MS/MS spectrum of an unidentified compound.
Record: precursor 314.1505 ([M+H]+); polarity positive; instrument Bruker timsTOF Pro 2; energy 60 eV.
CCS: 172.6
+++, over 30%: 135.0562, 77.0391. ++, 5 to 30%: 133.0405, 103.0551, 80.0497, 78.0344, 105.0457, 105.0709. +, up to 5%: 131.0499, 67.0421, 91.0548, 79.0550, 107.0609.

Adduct [M+H]+ -> M = 314.1505 - 1.0073 = 313.1432 Da
With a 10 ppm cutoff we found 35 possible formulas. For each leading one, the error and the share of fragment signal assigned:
C10H19N9OS -0.3 ppm, 100%
C14H20FN3O4 -1.8 ppm, 100%
C17H19N3O3 +1.9 ppm, 100%
Rather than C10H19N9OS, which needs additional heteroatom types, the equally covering C17H19N3O3 is selected (+1.9 ppm, RDBE 10).
So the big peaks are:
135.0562 C7H7N2O+, loss of C10H13NO2
133.0405 C7H5N2O+, loss of C10H15NO2
131.0499 C9H7O+, loss of C8H13N3O2
105.0709 C8H9+, loss of C9H11N3O3
105.0457 C6H5N2+, loss of C11H15NO3
103.0551 C8H7+, loss of C9H13N3O3
78.0344 C5H4N+, loss of C12H16N2O3
77.0391 C6H5+, loss of C11H15N3O3; phenyl
Substructures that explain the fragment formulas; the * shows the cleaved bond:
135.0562 *C(=O)c1n[nH]c2c1CCC2
133.0405 *C(=O)c1n[nH]c2c1CCC2
131.0499 *CCc1cccc(C(*)=O)c1
105.0709 *CCc1cccc(*)c1
Structure: COC(=O)c1cccc(CCNC(=O)c2n[nH]c3c2CCC3)c1 (C17H19N3O3).
